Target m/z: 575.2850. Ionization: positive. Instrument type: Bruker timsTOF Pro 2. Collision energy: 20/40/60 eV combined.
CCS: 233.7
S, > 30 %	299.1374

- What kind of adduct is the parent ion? [2M+Na]+
- Chemical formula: C15H20N2O3
- Which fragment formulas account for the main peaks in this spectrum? 299.1374 C15H20N2NaO3+
